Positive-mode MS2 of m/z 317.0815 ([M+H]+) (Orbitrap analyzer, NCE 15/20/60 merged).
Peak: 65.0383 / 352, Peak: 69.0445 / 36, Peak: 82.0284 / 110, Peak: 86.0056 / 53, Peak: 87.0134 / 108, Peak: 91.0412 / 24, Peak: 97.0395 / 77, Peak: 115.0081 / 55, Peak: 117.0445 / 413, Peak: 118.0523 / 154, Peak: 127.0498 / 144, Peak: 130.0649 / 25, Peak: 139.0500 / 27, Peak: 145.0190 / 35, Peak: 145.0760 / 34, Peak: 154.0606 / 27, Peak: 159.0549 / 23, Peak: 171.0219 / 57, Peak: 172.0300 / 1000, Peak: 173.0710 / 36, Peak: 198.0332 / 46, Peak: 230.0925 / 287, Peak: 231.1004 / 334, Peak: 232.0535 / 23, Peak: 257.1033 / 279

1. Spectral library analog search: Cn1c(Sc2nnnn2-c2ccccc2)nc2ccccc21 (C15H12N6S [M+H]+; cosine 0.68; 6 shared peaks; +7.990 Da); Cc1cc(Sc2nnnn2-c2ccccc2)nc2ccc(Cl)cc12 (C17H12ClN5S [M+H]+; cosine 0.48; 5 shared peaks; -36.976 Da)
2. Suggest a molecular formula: C13H12N6O2S
3. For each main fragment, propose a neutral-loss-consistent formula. 172.0300 C6H8N2O2S+; 171.0219 C6H7N2O2S+; 127.0498 C5H7N2O2+; 97.0395 C4H5N2O+
4. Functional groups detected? benzene ring, pyrimidine
5. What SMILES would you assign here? Cn1c(Sc2nnnn2-c2ccccc2)cc(=O)n(C)c1=O
